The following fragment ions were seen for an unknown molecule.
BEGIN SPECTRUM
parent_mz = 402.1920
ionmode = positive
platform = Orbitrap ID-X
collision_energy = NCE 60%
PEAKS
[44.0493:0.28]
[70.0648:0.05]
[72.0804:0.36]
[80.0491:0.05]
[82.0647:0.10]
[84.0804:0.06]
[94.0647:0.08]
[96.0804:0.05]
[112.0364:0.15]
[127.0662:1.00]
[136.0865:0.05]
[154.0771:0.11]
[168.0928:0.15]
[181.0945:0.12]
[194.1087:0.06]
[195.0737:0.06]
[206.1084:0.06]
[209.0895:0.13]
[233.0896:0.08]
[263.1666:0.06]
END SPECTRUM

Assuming [M+H]+, what neutral mass results? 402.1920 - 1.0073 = 401.1847 Da.
Neutral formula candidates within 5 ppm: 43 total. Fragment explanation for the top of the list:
C20H27ClF3N3 +0.4 ppm, 100%
C14H25FN9O2P -1.4 ppm, 100%
C18H23F4N5O +2.1 ppm, 100%
Product-ion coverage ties C18H23F4N5O with C20H27ClF3N3; formula assigned as C18H23F4N5O (+2.1 ppm, RDBE 8).
Annotated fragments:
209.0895 C8H12F3N2O+, loss of C10H12FN3
181.0945 C7H12F3N2+, loss of C11H12FN3O
168.0928 C8H11FN3+, loss of C10H13F3N2O
127.0662 C6H8FN2+, loss of C12H16F3N3O
112.0364 C3H5F3N+, loss of C15H19FN4O
72.0804 C4H10N+, loss of C14H14F4N4O
44.0493 C2H6N+, loss of C16H18F4N4O
These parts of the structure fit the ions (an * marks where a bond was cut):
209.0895 *CN(C*)C1CCN(CC(F)(F)F)C1=O
168.0928 *CN(C*)c1ncnc(CC)c1F
127.0662 *c1ncnc(CC)c1F
112.0364 *CN(*)CC(F)(F)F
Annotation: CCc1ncnc(N2CC3CN(C4CCN(CC(F)(F)F)C4=O)CC3C2)c1F, C18H23F4N5O
